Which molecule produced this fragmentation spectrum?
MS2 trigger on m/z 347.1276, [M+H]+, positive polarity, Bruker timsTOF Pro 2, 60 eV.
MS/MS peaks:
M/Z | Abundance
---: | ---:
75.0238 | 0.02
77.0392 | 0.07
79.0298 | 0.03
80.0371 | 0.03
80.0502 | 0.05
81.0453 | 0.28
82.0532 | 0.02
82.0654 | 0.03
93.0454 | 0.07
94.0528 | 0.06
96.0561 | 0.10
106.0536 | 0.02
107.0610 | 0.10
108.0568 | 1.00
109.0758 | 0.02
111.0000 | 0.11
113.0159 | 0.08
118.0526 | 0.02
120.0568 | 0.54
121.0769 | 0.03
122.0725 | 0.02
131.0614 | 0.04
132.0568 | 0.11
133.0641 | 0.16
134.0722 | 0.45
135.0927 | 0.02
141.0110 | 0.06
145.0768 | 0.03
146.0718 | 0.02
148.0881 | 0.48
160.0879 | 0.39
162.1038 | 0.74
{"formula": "C17H19ClN4O2", "smiles": "O=C(COc1ccccc1Cl)NCC1CCCN1c1cccnn1"}
